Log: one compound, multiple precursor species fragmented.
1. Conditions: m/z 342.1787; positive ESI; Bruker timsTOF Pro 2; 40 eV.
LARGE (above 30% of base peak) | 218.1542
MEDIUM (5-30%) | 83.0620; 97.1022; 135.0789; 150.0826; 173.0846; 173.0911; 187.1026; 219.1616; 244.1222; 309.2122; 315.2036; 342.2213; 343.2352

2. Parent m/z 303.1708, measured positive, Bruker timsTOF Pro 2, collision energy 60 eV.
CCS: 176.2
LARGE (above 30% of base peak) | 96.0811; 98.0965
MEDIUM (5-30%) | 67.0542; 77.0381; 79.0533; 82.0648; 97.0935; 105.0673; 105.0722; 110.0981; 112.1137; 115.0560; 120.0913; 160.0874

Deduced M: 319.1895 from 342.1787 as [M+Na]+; 319.1901 from 303.1708 as [M+H-NH3]+.
{"formula": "C17H25N3O3", "fragments": "from the [M+H-NH3]+ precursor, 110.0981 C7H12N+; 98.0965 C6H12N+; 96.0811 C6H10N+; 82.0648 C5H8N+; 77.0381 C6H5+", "smiles": "Cc1ccc(C)c(OC2CCN(CCC(=O)NC(N)=O)CC2)c1"}
